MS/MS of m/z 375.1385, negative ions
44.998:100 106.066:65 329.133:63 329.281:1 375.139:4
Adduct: [M+HCOO]-
Neutral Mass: 330.1402
Formula: C18H22N2O2S
Neutral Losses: CH2O2 (formic acid from the adduct) to 329.133
Smiles: O1CCC(CNC(=O)Nc2ccccc2C)(c2cccs2)CC1
Instrument: Orbitrap ID-X
Collision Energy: merged NCE 15/20/60
